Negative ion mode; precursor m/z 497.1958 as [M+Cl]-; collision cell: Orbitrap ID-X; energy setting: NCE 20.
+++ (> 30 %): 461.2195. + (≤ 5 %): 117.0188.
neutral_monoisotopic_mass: 462.2267
Which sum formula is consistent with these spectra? C26H30N4O4
Identify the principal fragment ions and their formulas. 461.2195 C26H29N4O4-
In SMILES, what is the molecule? Cc1cc(C)cc(C(=O)N2CCCC(C(=O)NCc3cccc(C4(C)NC(=O)NC4=O)c3)C2)c1
